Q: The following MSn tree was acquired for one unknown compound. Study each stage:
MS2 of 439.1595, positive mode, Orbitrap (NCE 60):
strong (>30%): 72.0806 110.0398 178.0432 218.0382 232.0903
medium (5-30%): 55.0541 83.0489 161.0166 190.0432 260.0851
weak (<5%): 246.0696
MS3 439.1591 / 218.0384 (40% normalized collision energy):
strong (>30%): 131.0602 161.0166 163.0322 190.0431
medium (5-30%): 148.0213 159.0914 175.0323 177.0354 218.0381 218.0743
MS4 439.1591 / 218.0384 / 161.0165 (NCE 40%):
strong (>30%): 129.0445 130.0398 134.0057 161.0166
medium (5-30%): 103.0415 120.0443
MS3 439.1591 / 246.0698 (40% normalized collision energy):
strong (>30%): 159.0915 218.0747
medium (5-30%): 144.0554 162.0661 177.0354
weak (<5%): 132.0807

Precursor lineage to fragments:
C23H24FN4O2S+, minus C13H16FNO gives C10H8N3OS+, minus C2H3NO gives C8H5N2S+
C23H24FN4O2S+, minus C11H12FNO gives C12H12N3OS+
{"adduct": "[M+H]+", "formula": "C23H23FN4O2S", "smiles": "CCC(SC1=Nc2ccccc2C2=NC(C(C)C)C(=O)N12)C(=O)Nc1ccc(F)cc1"}
